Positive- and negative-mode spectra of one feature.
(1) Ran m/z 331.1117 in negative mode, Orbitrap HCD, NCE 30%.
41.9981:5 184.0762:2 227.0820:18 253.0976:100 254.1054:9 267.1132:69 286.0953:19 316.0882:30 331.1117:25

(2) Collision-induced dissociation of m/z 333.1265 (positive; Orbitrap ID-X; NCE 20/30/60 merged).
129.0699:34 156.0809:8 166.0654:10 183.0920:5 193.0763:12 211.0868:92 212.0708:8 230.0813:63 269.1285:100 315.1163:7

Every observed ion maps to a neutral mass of 332.1190 from 331.1117 as [M-H]-; 332.1192 from 333.1265 as [M+H]+.
FORMULA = C17H20N2O3S
FRAGMENTS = from the [M-H]- precursor, 316.0882 C16H16N2O3S-; 267.1132 C16H15N2O2-; 254.1054 C15H14N2O2-; 253.0976 C15H13N2O2-; 227.0820 C13H11N2O2-
SMILES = CC(C[S+](C)[O-])NC(=O)c1cc(-c2ccccc2)c(C)[nH]c1=O
NAME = N-(1-methanesulfinylpropan-2-yl)-6-methyl-2-oxo-5-phenyl-1,2-dihydropyridine-3-carboxamide
